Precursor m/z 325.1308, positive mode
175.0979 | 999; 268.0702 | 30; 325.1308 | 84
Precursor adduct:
[M+H]+
Candidate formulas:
C14H17FN4O4 (+0.4 ppm), C9H20F4N4O2S (-2.4 ppm), C16H24Cl2F2 (+3.7 ppm), C17H16N4O3 (+4.0 ppm), C15H18F2N4S (+4.6 ppm); 24 CHNOPSFCl formulas within 5 ppm
Top-ranked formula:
C17H16N4O3
Give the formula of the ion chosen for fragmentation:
C17H17N4O3+
Which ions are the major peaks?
175.0979 C9H11N4+
Structure, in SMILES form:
COc1ccc(O)c(C(=O)NCc2ccc(-n3ccnc3)nc2)c1
Instrument:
Orbitrap ID-X
Which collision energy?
NCE 30
